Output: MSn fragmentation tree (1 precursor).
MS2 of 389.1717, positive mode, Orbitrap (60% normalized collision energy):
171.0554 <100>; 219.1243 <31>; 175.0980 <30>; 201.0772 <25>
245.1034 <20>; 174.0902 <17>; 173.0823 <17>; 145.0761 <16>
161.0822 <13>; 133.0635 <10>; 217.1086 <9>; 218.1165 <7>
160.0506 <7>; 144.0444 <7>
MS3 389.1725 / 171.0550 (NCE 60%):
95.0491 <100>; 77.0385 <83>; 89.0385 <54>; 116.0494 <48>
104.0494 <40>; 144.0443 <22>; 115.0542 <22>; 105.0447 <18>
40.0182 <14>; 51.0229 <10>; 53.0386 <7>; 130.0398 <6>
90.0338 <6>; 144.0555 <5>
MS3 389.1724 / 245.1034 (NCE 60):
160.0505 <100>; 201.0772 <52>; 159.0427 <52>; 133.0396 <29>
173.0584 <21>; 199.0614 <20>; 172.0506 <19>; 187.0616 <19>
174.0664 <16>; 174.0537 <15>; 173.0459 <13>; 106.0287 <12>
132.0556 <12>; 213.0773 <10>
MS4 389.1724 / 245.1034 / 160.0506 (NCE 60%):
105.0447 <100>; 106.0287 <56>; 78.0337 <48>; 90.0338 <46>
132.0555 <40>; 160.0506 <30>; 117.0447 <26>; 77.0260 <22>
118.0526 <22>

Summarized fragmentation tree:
C21H21N6O2+, minus C11H14N4O gives C10H7N2O+
C21H21N6O2+, minus C9H8N2 gives C12H13N4O2+, minus C4H7NO gives C8H6N3O+
{"adduct": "[M+H]+", "formula": "C21H20N6O2", "smiles": "O=C(Nc1ccc2nc(N3CCOCC3)[nH]c2c1)c1cn[nH]c1-c1ccccc1"}
